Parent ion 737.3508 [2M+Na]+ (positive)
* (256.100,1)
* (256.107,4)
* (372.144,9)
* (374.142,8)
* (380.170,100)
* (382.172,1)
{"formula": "C18H23N5O3", "precursor_ion": "C36H46N10NaO6+", "name": "3-[(3-cyclopropyl-1,2,4-oxadiazol-5-yl)methyl]-1-{4H,5H,6H-pyrrolo[1,2-b]pyrazole-3-carbonyl}piperidin-3-ol", "smiles": "O=C(c1cnn2c1CCC2)N1CCCC(O)(Cc2nc(C3CC3)no2)C1", "instrument": "Bruker timsTOF Pro 2", "collision_energy": "20/40/60 eV combined", "ccs": "260.1"}
